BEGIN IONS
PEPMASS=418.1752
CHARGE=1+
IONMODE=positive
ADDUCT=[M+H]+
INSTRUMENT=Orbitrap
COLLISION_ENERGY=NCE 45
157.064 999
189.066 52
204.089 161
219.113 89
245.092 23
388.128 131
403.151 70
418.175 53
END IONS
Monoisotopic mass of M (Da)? 417.1689. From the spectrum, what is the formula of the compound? C24H23N3O4. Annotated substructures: amide; methoxy; benzene ring; furan; pyrazole. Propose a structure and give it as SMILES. c1cc(-c2ccoc2)ccc1CNC(=O)c1cc(-c2cc(OC)ccc2OC)nn1C.
